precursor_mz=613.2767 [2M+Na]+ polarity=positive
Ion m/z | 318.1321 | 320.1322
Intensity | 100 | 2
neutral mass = 295.1433
formula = C16H17N5O
fragments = 318.1321 C16H17N5NaO+
instrument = Bruker timsTOF Pro 2
collision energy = 20 eV
ccs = 247.1
